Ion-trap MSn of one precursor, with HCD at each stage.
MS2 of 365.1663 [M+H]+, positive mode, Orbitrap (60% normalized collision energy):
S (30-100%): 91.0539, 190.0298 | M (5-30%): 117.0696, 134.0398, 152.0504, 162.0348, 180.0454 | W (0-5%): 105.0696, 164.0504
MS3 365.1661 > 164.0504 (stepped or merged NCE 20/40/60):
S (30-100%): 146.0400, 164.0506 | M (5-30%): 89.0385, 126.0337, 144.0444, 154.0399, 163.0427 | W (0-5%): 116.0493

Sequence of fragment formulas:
C22H22FN2O2+ -(C13H15NO)-> C9H7FNO+
{"formula": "C22H21FN2O2", "smiles": "CC1C(Cc2ccccc2)CCN1C(=O)c1cc(F)c2[nH]c(=O)ccc2c1"}
